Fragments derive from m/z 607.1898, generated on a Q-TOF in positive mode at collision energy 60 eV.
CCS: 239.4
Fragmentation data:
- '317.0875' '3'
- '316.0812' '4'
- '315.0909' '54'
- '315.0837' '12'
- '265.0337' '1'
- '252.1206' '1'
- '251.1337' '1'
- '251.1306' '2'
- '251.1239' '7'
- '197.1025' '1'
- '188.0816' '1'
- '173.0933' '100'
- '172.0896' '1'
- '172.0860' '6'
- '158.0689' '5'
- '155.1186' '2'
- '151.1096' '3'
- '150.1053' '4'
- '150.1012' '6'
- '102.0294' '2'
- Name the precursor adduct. [2M+Na]+
- what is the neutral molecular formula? C13H16N4O2S
- Structure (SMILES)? C1CCCc2nnc(CS(=O)(=O)c3ccccn3)n2C1
- Which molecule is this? 2-({5H,6H,7H,8H,9H-[1,2,4]triazolo[4,3-a]azepin-3-yl}methanesulfonyl)pyridine
